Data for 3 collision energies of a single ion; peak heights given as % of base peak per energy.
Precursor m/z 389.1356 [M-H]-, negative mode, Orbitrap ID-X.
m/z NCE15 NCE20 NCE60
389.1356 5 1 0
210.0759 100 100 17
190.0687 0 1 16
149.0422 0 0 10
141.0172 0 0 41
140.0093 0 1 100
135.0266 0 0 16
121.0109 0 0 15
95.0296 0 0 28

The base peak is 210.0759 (C11H13FNS-) when the collision energy is low and 140.0093 (C7H5FS-) when it is high.
Formula: C20H23FN2O3S
Smiles: COc1ccc(NC(=O)N2CCSC(c3ccccc3F)CC2)cc1OC
Name: N-(3,4-dimethoxyphenyl)-7-(2-fluorophenyl)-1,4-thiazepane-4-carboxamide
